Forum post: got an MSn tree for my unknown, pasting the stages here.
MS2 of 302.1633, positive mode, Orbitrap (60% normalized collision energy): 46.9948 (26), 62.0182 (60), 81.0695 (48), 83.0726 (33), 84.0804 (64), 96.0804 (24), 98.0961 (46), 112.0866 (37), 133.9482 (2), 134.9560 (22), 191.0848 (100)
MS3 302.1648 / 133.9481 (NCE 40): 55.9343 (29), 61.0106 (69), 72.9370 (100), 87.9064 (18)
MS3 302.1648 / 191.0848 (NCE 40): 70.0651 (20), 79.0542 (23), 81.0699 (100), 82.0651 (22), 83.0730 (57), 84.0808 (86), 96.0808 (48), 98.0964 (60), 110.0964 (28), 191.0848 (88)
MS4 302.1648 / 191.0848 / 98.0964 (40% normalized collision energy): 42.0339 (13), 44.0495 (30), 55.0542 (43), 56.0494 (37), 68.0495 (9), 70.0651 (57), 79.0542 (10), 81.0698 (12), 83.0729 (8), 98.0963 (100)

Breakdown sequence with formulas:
C12H24N5O2S+, minus C5H9N3 gives C7H15N2O2S+, minus CH3NO2S gives C6H12N+
Q: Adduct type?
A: [M+H]+
Q: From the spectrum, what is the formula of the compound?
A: C12H23N5O2S
Q: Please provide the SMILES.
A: CCn1c(C)nnc1CN1CCCCC1CS(N)(=O)=O
